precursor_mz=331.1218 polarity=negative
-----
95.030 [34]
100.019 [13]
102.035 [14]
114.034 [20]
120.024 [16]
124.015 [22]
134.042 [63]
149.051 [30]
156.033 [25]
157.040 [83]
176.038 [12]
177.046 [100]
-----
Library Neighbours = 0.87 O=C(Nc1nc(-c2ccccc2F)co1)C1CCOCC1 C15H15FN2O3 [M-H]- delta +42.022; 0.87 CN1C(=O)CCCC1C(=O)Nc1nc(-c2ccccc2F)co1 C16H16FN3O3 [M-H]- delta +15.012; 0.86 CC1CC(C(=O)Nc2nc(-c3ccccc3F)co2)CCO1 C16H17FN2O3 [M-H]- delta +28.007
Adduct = [M-H]-
Formula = C16H17FN4O3
Fragments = 177.046 C9H6FN2O-, 157.040 C9H5N2O-, 149.051 C8H6FN2-, 134.042 C8H5FN-, 95.030 C6H4F-
Smiles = O=C(CNC(=O)N1CCCC1)Nc1nc(-c2ccccc2F)co1
Instrument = Bruker timsTOF Pro 2
Collision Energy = 60 eV
Ccs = 187.2
